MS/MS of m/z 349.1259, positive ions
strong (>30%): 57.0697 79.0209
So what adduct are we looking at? [M+Na]+. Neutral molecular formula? C16H22O7. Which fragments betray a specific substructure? 57.0697 = butyl cation. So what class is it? Carboxylic acids and derivatives / Tricarboxylic acids and derivatives. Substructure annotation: ester; lactone; alcohol. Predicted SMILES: CC=CC(=O)OC1C=CC(O)C(OC(C)=O)CCC(=O)OC1C. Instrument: Orbitrap ID-X. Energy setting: 60% (normalized).
